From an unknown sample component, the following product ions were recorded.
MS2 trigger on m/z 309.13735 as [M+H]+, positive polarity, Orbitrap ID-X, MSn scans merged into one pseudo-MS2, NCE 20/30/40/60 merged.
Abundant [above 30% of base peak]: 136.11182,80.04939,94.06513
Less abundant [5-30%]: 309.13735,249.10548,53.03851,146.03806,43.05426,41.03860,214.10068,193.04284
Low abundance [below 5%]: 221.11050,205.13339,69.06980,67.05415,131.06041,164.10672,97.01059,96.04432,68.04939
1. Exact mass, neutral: 308.1307
2. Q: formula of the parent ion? C14H21N4O2S+
3. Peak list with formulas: 146.03806 C4H8N3OS+, 136.11182 C9H14N+, 94.06513 C6H8N+, 80.04939 C5H6N+, 43.05426 C3H7+
4. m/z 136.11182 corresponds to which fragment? C9H14N+
5. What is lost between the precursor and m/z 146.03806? C10H13NO
6. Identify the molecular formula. C14H20N4O2S
7. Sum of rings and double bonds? 7
8. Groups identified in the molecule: amide, methoxy
9. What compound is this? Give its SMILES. O=C(Nc1nnc(COC)s1)C(CC(C)C)n1cccc1
